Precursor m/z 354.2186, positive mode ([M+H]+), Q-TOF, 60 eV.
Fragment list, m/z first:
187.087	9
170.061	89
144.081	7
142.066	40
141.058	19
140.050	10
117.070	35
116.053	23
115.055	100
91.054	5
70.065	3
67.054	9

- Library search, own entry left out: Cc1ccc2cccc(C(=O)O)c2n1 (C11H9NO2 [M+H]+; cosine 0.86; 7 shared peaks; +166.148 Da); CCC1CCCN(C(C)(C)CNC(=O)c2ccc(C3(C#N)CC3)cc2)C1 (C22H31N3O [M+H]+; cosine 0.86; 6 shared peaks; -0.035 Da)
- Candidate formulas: C18H28FN3O3 (-0.4 ppm), C21H27N3O2 (+2.8 ppm), C16H27F4N3O (+6.5 ppm), C15H32FN3O3S (-10.0 ppm); 31 CHNOPSFCl formulas within 10 ppm
- Which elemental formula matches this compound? C21H27N3O2
- Top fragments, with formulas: 170.061 C11H8NO+, 142.066 C10H8N+, 141.058 C10H7N+, 117.070 C9H9+, 115.055 C9H7+
- Indicative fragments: 70.065 = pyrrolinium (proline/pyrrolidine immonium)
- What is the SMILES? COC1CCN(C2CCCC2NC(=O)c2ccc(C3(C#N)CC3)cc2)C1
